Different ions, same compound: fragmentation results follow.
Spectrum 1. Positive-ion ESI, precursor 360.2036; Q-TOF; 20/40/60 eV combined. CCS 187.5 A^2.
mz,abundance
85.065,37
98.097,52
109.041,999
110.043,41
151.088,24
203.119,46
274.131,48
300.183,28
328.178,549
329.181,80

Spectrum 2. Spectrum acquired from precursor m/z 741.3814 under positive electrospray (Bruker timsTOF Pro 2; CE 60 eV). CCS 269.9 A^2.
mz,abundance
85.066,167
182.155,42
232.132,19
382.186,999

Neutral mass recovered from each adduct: 359.1963 from 360.2036 as [M+H]+, 359.1961 from 741.3814 as [2M+Na]+.
formula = C18H25N5O3
fragments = from the [M+H]+ precursor, 328.178 C17H22N5O2+; 274.131 C13H16N5O2+; 109.041 C5H5N2O+; 98.097 C6H12N+; 85.065 C5H9O+
smiles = C1(C(OC)C(=O)N2CCCCCC2c2noc(-c3cnn(C)c3)n2)CC1
